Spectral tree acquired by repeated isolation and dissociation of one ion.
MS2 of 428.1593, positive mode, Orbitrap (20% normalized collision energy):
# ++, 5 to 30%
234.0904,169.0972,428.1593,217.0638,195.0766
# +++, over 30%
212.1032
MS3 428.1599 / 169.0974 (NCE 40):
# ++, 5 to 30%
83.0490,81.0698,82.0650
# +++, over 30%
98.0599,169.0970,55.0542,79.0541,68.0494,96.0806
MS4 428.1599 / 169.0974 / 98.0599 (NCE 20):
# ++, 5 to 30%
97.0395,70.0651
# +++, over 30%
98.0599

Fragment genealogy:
C20H22F4N3O3+, minus C12H9F4NO gives C8H13N2O2+, minus C3H5NO gives C5H8NO+
1. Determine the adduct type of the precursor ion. [M+H]+
2. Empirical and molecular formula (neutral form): C20H21F4N3O3
3. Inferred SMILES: O=C(NCC1(c2cc(F)cc(C(F)(F)F)c2)CC1)Nc1cc(C2CCOCC2)on1
